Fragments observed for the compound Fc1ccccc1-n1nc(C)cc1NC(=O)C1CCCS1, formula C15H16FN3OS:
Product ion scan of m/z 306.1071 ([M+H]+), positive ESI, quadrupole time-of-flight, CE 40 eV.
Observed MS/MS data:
192.0937 (1000) 87.0270 (208) 151.0670 (166) 124.0561 (153) 145.0766 (56) 165.0829 (47) 152.0648 (45) 175.0675 (32) 131.0606 (31) 111.0480 (21)
Ion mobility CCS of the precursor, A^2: 167.1
